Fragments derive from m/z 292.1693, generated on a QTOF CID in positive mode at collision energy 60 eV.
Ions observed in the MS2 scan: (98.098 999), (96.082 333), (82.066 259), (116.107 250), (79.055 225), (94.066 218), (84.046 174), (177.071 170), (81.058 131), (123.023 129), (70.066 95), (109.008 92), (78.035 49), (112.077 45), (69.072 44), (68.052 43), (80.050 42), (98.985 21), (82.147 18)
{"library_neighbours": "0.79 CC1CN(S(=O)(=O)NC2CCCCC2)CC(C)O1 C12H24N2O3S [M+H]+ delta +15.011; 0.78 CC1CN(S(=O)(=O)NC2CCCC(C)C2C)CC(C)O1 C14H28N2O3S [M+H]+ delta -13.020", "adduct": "[M+H]+", "candidate_formulas": "C10H19F2N7O (+0.4 ppm), C12H25N3O3S (+1.2 ppm), C13H26NO4P (+7.1 ppm); 14 CHNOPSFCl formulas within 10 ppm", "formula": "C12H25N3O3S", "fragments": "98.098 C6H12N+; 96.082 C6H10N+; 82.066 C5H8N+", "smiles": "CC1CN(S(=O)(=O)N2CCC(N)CC2C)CC(C)O1"}
